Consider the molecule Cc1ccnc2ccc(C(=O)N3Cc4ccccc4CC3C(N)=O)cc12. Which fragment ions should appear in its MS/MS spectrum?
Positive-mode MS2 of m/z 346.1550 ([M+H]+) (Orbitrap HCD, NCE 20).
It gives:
170.060 15 C11H8NO+
172.076 3 C11H10NO+
346.155 100 C21H20N3O2+
